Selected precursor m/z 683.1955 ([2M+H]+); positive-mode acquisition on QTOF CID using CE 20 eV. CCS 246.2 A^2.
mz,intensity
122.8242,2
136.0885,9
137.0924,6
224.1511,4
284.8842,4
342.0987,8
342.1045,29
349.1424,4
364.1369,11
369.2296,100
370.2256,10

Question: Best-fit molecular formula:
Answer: C15H19NO6S
Question: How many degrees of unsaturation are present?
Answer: 7
Question: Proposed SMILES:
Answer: COc1cc(NC(=O)CS(=O)(=O)C2CCCC2)ccc1C(=O)O
Question: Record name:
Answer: 4-[2-(cyclopentanesulfonyl)acetamido]-2-methoxybenzoic acid
